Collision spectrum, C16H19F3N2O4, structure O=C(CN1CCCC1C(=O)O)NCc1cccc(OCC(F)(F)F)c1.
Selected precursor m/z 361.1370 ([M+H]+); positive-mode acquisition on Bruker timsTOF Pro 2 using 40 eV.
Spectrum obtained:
LARGE [above 30% of base peak]: 82.0653 [C5H8N+],100.0760 [C5H10NO+],128.0707 [C6H10NO2+],315.1320 [C15H18F3N2O2+]. MEDIUM [5-30%]: 70.0654 [C4H8N+],84.0810 [C5H10N+],189.0524 [C9H8F3O+].
Ion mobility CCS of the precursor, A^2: 182.3
